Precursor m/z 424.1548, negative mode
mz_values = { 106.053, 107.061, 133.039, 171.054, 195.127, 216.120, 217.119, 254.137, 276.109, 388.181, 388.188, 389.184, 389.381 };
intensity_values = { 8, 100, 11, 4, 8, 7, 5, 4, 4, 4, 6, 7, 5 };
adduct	[M+Cl]-
formula	C22H23N5O2
neutral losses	Cl (a chlorine radical) to 389.184, ClH (hydrogen chloride) to 388.181
smiles	c1ccc2c(C(=O)N3CCC(NC(=O)C4CC4c4c[nH]cn4)C3C)cncc2c1
instrument	Bruker timsTOF Pro 2
collision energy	40 eV
ccs	213.1
